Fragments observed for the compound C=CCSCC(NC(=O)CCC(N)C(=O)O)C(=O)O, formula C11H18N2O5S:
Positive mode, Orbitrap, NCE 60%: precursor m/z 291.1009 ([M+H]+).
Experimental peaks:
#Ion m/z	Height (%)
84.0439	100
73.0102	91
41.0384	13
44.9791	13
56.0492	10
74.0055	8
145.0314	4
58.9947	3
130.0495	2
